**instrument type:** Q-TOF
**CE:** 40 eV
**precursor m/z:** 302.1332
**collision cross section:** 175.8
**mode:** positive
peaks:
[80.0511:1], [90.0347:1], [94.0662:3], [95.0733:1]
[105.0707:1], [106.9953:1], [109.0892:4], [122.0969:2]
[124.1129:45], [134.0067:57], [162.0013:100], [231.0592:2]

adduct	[M+H]+
formula	C16H19N3OS
smiles	O=C(NC1CN(C2CC2)CC1C)c1cnc2ccsc2c1
name	N-(1-cyclopropyl-4-methylpyrrolidin-3-yl)thieno[3,2-b]pyridine-6-carboxamide
